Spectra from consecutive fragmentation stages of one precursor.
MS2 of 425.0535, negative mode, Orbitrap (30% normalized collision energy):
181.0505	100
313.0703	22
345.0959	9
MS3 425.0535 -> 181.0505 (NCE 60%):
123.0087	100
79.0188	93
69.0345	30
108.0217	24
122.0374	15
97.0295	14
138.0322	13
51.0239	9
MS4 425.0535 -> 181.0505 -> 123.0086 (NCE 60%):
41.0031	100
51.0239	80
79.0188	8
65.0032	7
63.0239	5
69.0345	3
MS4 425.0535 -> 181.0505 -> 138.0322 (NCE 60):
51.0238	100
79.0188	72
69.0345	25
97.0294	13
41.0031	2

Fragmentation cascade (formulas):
C18H17O10S- -(C9H8O6S)-> C9H9O4- -(C3H6O)-> C6H3O3-
C18H17O10S- -(C9H8O6S)-> C9H9O4- -(C2H3O)-> C7H6O3-
{"adduct": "[M-H]-", "formula": "C18H18O10S", "class": "Benzenoids > Benzene and substituted derivatives > Benzophenones", "smiles": "COC(=O)c1cc(OS(=O)(=O)O)cc(OC)c1C(=O)c1c(O)cc(C)cc1OC"}
